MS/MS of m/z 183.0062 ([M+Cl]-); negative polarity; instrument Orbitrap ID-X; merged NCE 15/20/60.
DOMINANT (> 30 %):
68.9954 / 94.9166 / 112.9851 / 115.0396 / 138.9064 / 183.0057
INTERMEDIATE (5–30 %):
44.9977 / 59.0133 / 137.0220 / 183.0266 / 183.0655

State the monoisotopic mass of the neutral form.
148.0372
Formula:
C5H8O5
Equivalents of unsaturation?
2
Compound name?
D-Ribono-1,4-lactone
Can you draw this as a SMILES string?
O=C1OC(CO)C(O)C1O
